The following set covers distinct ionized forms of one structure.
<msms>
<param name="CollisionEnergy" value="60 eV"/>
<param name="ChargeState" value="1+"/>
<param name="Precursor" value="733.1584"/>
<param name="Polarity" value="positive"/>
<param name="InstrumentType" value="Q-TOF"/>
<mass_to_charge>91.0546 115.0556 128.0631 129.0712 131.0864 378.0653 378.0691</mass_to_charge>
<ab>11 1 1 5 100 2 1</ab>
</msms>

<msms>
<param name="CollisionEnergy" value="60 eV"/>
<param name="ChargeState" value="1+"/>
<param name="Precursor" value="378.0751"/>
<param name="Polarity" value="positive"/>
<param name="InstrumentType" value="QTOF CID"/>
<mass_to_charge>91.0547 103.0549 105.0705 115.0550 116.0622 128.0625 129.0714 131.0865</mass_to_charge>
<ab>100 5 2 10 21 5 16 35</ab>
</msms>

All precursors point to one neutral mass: 355.0846 from 733.1584 as [2M+Na]+; 355.0859 from 378.0751 as [M+Na]+.
Formula: C17H16F3NO2S
Fragments: from the [M+Na]+ precursor, 128.0625 C10H8+, 116.0622 C9H8+, 91.0547 C7H7+
Name: N-[cyclopropyl(phenyl)methyl]-2-(trifluoromethyl)benzene-1-sulfonamide
Smiles: O=S(=O)(NC(c1ccccc1)C1CC1)c1ccccc1C(F)(F)F
